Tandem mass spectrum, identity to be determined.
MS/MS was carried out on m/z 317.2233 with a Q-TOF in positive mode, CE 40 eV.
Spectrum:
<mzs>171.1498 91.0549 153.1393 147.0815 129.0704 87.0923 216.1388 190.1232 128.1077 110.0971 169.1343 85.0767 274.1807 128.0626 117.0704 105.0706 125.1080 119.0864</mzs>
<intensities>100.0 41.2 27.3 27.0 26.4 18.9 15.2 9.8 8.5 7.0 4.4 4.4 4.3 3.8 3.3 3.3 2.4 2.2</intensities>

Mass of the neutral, [M+H]+ basis: 317.2233 - 1.0073 = 316.2160 Da
For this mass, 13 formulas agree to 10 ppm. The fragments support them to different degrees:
C16H29FN2O3 -0.6 ppm, 56%
C19H28N2O2 +3.0 ppm, 100%
C16H32N2O2S -7.7 ppm, 56%
C12H25FN8O +7.9 ppm, 78%
C14H26F2N6 -8.5 ppm, 36%
C19H28N2O2 was retained as the molecular formula: +3.0 ppm, RDBE 7, best fragment agreement.
Top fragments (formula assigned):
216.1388 C14H18NO+, loss of C5H11NO
171.1498 C9H19N2O+, loss of C10H10O
153.1393 C9H17N2+, loss of C10H12O2
147.0815 C10H11O+, loss of C9H18N2O
129.0704 C10H9+, loss of C9H20N2O2
91.0549 C7H7+, loss of C12H22N2O2; benzyl/tropylium
87.0923 C4H11N2+, loss of C15H18O2
Pretty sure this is 1-[4-(2-hydroxycyclopentyl)piperazin-1-yl]-4-phenylbutan-1-one, C19H28N2O2, SMILES O=C(CCCc1ccccc1)N1CCN(C2CCCC2O)CC1.
